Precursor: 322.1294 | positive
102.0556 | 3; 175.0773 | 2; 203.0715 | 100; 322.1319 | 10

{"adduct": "[M+H]+", "neutral_mass": "321.1212", "candidate_formulas": "C12H15F4N5O (+2.6 ppm), C16H19NO6 (+2.8 ppm), C11H20ClF4N3O (-3.0 ppm), C14H24FNO2S2 (-3.5 ppm), C12H18F3N5S (-4.3 ppm); 43 CHNOPSFCl formulas within 10 ppm", "formula": "C16H19NO6", "fragments": "203.0715 C12H11O3+", "smiles": "CC(O)(CNC(=O)C1CC1c1ccc2c(c1)OCCO2)C(=O)O", "name": "3-{[2-(2,3-dihydro-1,4-benzodioxin-6-yl)cyclopropyl]formamido}-2-hydroxy-2-methylpropanoic acid", "instrument": "Bruker timsTOF Pro 2", "collision_energy": "20 eV", "ccs": "243.3"}
